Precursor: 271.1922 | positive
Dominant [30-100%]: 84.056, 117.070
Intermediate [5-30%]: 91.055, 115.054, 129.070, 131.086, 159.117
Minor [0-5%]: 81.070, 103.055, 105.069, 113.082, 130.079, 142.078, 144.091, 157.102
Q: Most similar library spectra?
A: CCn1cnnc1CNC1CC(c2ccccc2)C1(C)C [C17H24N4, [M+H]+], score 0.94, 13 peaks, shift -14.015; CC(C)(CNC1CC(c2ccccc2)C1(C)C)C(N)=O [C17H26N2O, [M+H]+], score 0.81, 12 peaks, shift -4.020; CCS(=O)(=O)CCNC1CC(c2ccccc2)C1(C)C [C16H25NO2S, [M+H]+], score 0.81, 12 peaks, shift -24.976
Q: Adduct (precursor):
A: [M+H]+
Q: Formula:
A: C16H22N4
Q: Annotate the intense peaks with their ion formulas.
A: 117.070 C9H9+, 91.055 C7H7+, 84.056 C3H6N3+
Q: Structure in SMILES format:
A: Cn1cnnc1CNC1CC(c2ccccc2)C1(C)C
Q: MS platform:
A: Bruker timsTOF Pro 2
Q: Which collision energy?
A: 40 eV
Q: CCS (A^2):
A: 172.0
